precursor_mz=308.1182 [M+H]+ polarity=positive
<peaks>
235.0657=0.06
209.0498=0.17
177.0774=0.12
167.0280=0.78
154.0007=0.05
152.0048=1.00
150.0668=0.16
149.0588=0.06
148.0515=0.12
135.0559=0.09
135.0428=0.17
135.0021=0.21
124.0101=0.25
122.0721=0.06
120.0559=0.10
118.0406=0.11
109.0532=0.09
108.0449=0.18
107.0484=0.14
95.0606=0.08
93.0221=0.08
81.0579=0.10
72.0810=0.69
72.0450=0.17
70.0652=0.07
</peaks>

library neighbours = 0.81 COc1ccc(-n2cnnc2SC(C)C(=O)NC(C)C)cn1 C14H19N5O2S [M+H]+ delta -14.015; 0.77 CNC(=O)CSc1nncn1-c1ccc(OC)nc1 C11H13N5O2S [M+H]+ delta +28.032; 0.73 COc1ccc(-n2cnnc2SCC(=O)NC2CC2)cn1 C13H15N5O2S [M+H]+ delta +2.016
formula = C13H17N5O2S
smiles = COc1ccc(-n2cnnc2SC(C)C(=O)N(C)C)cn1
name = 2-{[4-(6-methoxypyridin-3-yl)-4H-1,2,4-triazol-3-yl]sulfanyl}-N,N-dimethylpropanamide
instrument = Bruker timsTOF Pro 2
collision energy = 60 eV
ccs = 170.3
